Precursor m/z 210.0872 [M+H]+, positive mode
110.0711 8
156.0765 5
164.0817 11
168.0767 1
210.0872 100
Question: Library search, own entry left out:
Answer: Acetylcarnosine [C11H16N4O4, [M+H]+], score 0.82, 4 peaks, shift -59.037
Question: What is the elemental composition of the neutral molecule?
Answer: C9H11N3O3
Question: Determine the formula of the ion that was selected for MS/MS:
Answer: C9H12N3O3+
Question: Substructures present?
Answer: carboxylic acid; lactam; pyrazole
Question: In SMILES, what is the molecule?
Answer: C1(=O)CCn2nc(C)cc2N1CC(=O)O
Question: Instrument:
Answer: Orbitrap ID-X
Question: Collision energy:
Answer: 20% (normalized)
